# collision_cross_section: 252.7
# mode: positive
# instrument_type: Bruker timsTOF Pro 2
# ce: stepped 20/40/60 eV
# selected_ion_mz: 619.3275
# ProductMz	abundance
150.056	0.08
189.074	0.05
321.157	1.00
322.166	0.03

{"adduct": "[2M+Na]+", "formula": "C18H22N2O2", "fragments": "321.157 C18H22N2NaO2+; 150.056 C8H8NO2+", "smiles": "Cc1ccc(OCC(=O)Nc2c(C)cccc2C(C)C)nc1"}
